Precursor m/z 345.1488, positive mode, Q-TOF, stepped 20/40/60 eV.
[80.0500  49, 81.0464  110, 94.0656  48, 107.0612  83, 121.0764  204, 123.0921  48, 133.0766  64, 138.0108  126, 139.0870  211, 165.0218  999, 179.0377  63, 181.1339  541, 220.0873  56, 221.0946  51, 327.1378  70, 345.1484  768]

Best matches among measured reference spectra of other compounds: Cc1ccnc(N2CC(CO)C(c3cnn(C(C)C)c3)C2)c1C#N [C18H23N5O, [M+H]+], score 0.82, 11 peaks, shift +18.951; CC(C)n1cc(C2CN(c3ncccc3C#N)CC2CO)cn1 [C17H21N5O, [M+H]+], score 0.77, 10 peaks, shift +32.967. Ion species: [M+H]+. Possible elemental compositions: C18H23F3OS (-1.9 ppm), C8H22ClFN10S (-2.0 ppm), C18H21ClN4O (+3.3 ppm), C8H19ClF2N10O (+4.5 ppm), C15H25ClN4OS (-6.5 ppm); 71 CHNOPSFCl formulas within 10 ppm. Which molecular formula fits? C18H21ClN4O. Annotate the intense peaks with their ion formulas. 181.1339 C10H17N2O+, 165.0218 C8H6ClN2+, 139.0870 C7H11N2O+, 138.0108 C7H5ClN+, 121.0764 C7H9N2+. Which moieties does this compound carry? alcohol; aniline nitrogen; nitrile; benzene ring; pyrrolidine; pyrazole; aryl chloride. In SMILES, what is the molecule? n1(C(C)C)cc(C2CN(c3c(Cl)cccc3C#N)CC2CO)cn1. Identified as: 3-chloro-2-[(3S,4R)-3-(hydroxymethyl)-4-[1-(propan-2-yl)-1H-pyrazol-4-yl]pyrrolidin-1-yl]benzonitrile.
